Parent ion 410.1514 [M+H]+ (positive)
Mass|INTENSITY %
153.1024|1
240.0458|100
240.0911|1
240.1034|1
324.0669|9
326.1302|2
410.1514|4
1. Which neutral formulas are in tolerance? C22H20FN3O4 (+0.8 ppm), C13H23N5O10 (-0.9 ppm), C19H24ClF4NO2 (+2.3 ppm); 76 CHNOPSFCl formulas within 5 ppm
2. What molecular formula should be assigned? C22H20FN3O4
3. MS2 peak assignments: 240.0458 C14H7FNO2+
4. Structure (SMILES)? O=C(c1ccc(-c2nc3ccc(F)cc3o2)cc1)N1CCN(C(=O)C2(O)CC2)CC1
5. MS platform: Orbitrap ID-X
6. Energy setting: NCE 20
